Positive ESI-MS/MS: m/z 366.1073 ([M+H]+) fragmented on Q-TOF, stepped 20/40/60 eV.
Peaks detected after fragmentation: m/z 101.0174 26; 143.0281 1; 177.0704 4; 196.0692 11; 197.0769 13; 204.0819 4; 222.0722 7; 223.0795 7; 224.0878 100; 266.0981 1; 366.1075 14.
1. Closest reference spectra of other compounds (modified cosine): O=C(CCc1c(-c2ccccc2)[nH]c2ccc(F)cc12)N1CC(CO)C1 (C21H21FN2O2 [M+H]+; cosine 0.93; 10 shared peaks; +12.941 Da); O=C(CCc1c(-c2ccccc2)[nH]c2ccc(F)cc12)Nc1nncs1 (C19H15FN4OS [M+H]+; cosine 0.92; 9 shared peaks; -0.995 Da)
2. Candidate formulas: C20H16FN3OS (+0.6 ppm), C14H21ClF5NS (-0.9 ppm), C16H22ClF2NO2S (-7.6 ppm), C10H20FNO12 (+8.4 ppm); 115 CHNOPSFCl formulas within 10 ppm
3. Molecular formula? C20H16FN3OS
4. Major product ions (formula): 224.0878 C15H11FN+, 223.0795 C15H10FN+, 222.0722 C15H9FN+, 177.0704 C14H9+, 101.0174 C3H5N2S+
5. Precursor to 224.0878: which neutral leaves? C5H6N2OS
6. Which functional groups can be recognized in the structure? amide; benzene ring; indole; thiazole; aryl fluoride
7. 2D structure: O=C(CCc1c(-c2ccc(F)cc2)[nH]c2ccccc12)Nc1nccs1
